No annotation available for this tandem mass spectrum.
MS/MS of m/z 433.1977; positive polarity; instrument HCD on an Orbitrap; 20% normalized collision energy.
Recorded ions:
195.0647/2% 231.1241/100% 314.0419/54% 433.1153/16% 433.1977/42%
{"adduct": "[M+H]+", "formula": "C23H24N6O3", "smiles": "COc1ccccc1-c1ccc(=O)n(C2CN(C(=O)c3ccc(N4CCCC4)nn3)C2)n1"}
